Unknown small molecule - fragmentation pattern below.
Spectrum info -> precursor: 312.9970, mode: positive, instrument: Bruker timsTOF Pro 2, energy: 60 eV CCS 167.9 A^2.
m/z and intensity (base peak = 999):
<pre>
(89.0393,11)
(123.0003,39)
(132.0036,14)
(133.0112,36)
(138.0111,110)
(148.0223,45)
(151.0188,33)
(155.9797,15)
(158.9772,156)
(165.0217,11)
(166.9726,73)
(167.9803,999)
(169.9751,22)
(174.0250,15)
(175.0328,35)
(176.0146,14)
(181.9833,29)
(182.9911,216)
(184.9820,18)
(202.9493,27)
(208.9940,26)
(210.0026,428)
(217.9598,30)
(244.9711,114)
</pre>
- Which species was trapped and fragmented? [M+H]+
- So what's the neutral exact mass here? 311.9891
- Formula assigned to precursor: C13H11Cl2N2OS+
- Fragment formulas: 244.9711 C9H7Cl2N2S+, 175.0328 C9H7N2S+
- Write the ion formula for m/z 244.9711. C9H7Cl2N2S+
- To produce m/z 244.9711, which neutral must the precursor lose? C4H4O
- Deduce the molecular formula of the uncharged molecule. C13H10Cl2N2OS
- Double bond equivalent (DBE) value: 9
- Name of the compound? N-[4-(2,5-dichlorophenyl)-1,3-thiazol-2-yl]cyclopropanecarboxamide
- Inferred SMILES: O=C(Nc1nc(-c2cc(Cl)ccc2Cl)cs1)C1CC1
